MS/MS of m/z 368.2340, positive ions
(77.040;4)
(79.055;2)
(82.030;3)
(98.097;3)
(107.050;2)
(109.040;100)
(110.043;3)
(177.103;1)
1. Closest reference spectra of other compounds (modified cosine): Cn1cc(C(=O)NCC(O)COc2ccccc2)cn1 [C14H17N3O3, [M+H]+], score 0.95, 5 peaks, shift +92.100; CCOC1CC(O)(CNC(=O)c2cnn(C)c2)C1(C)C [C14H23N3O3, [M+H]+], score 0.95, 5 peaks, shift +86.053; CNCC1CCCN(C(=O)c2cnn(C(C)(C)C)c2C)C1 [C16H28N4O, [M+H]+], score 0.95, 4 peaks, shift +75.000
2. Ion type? [M+H]+
3. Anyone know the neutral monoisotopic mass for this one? 367.2260
4. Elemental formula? C22H29N3O2
5. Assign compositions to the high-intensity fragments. 109.040 C5H5N2O+, 82.030 C4H4NO+, 77.040 C6H5+
6. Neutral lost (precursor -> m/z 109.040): C17H25NO
7. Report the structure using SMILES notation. Cc1c(C(=O)N2CCC(COc3ccccc3)CC2)cnn1C1CCCC1
8. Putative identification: 1-(1-cyclopentyl-5-methyl-1H-pyrazole-4-carbonyl)-4-(phenoxymethyl)piperidine
9. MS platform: Bruker timsTOF Pro 2
10. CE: 60 eV
11. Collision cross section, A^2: 201.3
